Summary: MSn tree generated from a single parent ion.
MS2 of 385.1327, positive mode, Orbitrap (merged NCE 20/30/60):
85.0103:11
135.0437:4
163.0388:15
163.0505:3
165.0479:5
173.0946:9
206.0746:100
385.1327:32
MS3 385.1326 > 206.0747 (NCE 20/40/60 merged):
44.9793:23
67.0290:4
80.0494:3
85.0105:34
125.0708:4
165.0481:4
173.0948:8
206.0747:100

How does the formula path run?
C19H21N4O3S+ -(C9H9NO3)-> C10H12N3S+
{"adduct": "[M+H]+", "formula": "C19H20N4O3S", "smiles": "COC(=O)c1ccc(C(=O)NCCc2csc(-n3nc(C)cc3C)n2)cc1"}
